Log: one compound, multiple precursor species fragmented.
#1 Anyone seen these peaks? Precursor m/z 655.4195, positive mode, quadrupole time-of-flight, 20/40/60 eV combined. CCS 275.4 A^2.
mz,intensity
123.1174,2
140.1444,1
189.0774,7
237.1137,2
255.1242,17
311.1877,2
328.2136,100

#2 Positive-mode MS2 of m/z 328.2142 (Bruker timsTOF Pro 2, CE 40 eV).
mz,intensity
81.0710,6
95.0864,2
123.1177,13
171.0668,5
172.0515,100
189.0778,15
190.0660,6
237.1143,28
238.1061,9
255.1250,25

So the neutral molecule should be 327.2061 from 655.4195 as [2M+H]+, 327.2069 from 328.2142 as [M+H]+.
FORMULA: C18H25N5O
FRAGMENTS: from the [2M+H]+ precursor, 328.2136 C18H26N5O+; 255.1242 C14H15N4O+; 189.0774 C9H9N4O+
SMILES: CC1(C)CC(NC(=O)c2ncn(-c3ccccc3)n2)CC(C)(C)N1
